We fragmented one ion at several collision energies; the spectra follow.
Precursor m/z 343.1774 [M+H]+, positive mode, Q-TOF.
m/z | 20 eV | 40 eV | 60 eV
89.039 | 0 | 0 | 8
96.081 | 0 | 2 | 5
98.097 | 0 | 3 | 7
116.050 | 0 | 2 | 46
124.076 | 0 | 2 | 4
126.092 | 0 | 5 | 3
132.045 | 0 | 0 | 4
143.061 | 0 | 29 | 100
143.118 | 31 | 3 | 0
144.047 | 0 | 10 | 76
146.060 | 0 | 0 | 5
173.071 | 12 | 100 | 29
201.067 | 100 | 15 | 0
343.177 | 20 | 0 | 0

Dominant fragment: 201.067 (C11H9N2O2+) at low energy, 143.061 (C9H7N2+) at high energy.
What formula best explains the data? C18H22N4O3
Annotation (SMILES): Cc1cccc2c(=O)n(CC(=O)N3CC(C(N)=O)CCC3C)cnc12
